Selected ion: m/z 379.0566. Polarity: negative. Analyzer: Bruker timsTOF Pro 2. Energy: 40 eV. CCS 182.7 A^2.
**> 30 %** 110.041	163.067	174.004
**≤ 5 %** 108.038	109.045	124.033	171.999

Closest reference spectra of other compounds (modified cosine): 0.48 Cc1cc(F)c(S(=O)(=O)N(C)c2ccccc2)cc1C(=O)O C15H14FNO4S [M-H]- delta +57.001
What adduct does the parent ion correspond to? [M-H]-
Give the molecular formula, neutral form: C17H14F2N2O4S
Exercise: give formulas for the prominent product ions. 163.067 C9H8FN2-, 110.041 C6H5FN-
Molecular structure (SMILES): Cc1c(F)cc(C(=O)O)cc1S(=O)(=O)N(CCC#N)c1ccc(F)cc1
